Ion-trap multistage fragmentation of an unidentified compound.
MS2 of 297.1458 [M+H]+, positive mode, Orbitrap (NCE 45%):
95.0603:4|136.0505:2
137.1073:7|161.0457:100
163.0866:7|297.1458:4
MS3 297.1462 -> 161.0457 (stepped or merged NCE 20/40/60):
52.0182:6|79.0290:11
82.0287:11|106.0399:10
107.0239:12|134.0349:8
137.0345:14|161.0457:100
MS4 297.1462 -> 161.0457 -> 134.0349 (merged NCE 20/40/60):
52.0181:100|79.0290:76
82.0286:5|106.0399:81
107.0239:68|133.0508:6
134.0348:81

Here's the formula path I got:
C15H17N6O+ -(C8H12N2)-> C7H5N4O+ -(CHN)-> C6H4N3O+
FORMULA: C15H16N6O
SMILES: O=C(Nc1ccc2ncnn2c1)c1c2c(nn1C)CCCC2
